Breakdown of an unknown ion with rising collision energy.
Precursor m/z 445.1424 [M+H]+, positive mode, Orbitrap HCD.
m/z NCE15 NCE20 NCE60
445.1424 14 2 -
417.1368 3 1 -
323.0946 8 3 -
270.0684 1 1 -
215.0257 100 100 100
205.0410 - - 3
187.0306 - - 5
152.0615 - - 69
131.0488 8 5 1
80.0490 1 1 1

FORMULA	C25H21ClN4O2
SMILES	O=C(c1ccc(-c2cccc(Cl)c2)cc1)N1CC(n2cc(COc3ccccc3)nn2)C1
